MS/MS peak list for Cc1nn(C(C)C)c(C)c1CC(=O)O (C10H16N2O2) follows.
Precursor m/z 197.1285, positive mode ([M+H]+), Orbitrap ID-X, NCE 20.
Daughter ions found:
intense [30-100%]	155.081; 197.128
moderate [5-30%]	109.076; 141.065
faint [0-5%]	107.000
